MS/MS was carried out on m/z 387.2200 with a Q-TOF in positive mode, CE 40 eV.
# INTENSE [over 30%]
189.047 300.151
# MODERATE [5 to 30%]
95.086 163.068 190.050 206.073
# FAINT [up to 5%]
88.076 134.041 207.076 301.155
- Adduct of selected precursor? [M+H]+
- Monoisotopic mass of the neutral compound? 386.2118
- Which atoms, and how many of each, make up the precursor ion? C21H28FN4O2+
- Can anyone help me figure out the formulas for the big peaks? 300.151 C17H19FN3O+; 206.073 C10H9FN3O+; 189.047 C10H6FN2O+; 163.068 C9H8FN2+; 95.086 C7H11+; 88.076 C4H10NO+
- State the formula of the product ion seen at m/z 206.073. C10H9FN3O+
- Which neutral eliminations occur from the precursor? C4H9NO (morpholine) to 300.151
- Which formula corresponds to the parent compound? C21H27FN4O2
- rdbe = 10
- Which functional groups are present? amide, tertiary amine, benzene ring, morpholine, imidazole, aryl fluoride
- What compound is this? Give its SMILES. O=C(NCC1(N2CCOCC2)CCCCC1)c1cncn1-c1ccc(F)cc1
